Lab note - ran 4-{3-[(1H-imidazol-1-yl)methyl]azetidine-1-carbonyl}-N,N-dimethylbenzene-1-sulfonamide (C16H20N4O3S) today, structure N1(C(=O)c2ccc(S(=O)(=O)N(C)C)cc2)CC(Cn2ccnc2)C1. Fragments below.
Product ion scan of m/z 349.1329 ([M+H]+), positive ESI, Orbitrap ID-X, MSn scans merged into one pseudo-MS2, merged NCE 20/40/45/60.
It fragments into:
ms2:
  - [42.034, 5, "C2H4N+"]
  - [69.045, 6, "C3H5N2+"]
  - [79.054, 5, "C6H7+"]
  - [92.016, 8, "C2H6NOS+"]
  - [95.049, 7]
  - [104.026, 6, "C7H4O+"]
  - [104.049, 5, "C7H6N+"]
  - [105.057, 5, "C7H7N+"]
  - [109.076, 8, "C6H9N2+"]
  - [120.081, 4, "C8H10N+"]
  - [121.076, 4, "C7H9N2+"]
  - [139.086, 7]
  - [148.075, 61, "C9H10NO+"]
  - [212.037, 37, "C9H10NO3S+"]
  - [241.121, 18]
  - [349.132, 100, "C16H21N4O3S+"]
